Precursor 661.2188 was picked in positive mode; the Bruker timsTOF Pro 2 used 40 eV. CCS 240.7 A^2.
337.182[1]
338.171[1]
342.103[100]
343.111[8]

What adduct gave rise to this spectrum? [2M+Na]+
Based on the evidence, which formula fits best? C13H16F3N3O3
